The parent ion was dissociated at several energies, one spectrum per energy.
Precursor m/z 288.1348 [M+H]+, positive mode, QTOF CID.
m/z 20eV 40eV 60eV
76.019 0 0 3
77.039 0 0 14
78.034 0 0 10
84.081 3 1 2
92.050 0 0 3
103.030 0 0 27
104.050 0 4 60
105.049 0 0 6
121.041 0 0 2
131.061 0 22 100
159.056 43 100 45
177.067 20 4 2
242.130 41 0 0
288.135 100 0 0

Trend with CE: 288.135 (C15H18N3O3+) dominant early, 131.061 (C8H7N2+) dominant late.
Interpreted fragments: 242.130 C14H16N3O+; 159.056 C9H7N2O+; 131.061 C8H7N2+; 104.050 C7H6N+; 77.039 C6H5+. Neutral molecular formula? C15H17N3O3. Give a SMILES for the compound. Cc1cccc2nc(C(=O)N3CCCCC3C(=O)O)cn12.
